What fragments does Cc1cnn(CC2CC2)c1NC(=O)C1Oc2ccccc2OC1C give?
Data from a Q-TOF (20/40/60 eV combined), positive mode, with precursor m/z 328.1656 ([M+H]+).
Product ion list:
328.1661 : 1000 = C18H22N3O3+
274.1196 : 559 = C14H16N3O3+
149.0611 : 296 = C9H9O2+
98.0720 : 172 = C4H8N3+
220.1454 : 151 = C12H18N3O+
166.0984 : 104 = C8H12N3O+
152.1190 : 92 = C8H14N3+
148.0878 : 86 = C8H10N3+
286.1200 : 77 = C15H16N3O3+
109.0291 : 74 = C6H5O2+
124.0513 : 70 = C5H6N3O+
203.1073 : 63
164.0825 : 44 = C8H10N3O+
110.0718 : 33 = C5H8N3+
107.0506 : 27 = C7H7O+
121.0670 : 25 = C8H9O+
Ion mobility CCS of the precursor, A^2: 175.4
